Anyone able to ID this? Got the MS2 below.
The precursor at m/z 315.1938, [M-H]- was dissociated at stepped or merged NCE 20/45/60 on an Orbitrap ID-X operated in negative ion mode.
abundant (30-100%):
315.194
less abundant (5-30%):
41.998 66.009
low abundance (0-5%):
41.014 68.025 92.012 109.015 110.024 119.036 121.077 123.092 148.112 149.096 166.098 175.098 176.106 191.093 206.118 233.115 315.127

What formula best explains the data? C16H24N6O. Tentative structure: C1CCCCN(c2nc3nonc3nc2N2CCCCCC2)C1.
